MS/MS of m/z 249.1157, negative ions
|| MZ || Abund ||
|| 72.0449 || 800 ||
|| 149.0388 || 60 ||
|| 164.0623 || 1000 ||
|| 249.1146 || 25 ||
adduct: [M-H]-
neutral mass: 250.1230
formula: C12H15FN4O
fragments: 164.0623 C8H7FN3-; 72.0449 C3H6NO-
smiles: CNC(=O)CCNc1nc2ccc(F)cc2n1C
instrument: Orbitrap ID-X
collision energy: 30% (normalized)
